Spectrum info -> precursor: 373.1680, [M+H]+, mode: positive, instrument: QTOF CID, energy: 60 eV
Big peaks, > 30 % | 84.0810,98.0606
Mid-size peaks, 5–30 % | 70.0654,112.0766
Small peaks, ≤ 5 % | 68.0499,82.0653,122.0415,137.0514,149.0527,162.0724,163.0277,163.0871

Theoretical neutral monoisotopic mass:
372.1598
Calculated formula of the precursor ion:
C19H22FN4O3+
Fragmentation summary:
112.0766 C6H10NO+; 98.0606 C5H8NO+; 84.0810 C5H10N+; 82.0653 C5H8N+; 70.0654 C4H8N+
Assign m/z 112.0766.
C6H10NO+
Loss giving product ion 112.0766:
C13H12FN3O2
Which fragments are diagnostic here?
84.0810 = tetrahydropyridinium (piperidine type)
Suggest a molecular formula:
C19H21FN4O3
RDBE:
11
Functional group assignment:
amide, lactam, benzene ring, piperidine, aryl fluoride
What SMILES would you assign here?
O=C1CCCC(C(=O)N2CCCC(c3nc(-c4ccc(F)cc4)no3)C2)N1
